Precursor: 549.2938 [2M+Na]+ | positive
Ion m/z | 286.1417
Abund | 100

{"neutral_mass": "263.1521", "formula": "C15H21NO3", "fragments": "286.1417 C15H21NNaO3+", "instrument": "Bruker timsTOF Pro 2", "collision_energy": "40 eV", "ccs": "284.1"}
